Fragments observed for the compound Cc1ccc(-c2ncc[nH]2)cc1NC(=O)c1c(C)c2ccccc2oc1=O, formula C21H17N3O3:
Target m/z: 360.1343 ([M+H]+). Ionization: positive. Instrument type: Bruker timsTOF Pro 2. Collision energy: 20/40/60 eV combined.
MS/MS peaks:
• 187.0398 — 100
• 360.1351 — 60
• 174.1035 — 49
• 115.0549 — 27
• 103.0549 — 7
• 159.0449 — 6
• 157.0769 — 2
• 89.0394 — 2
• 77.0396 — 2
CCS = 191.0
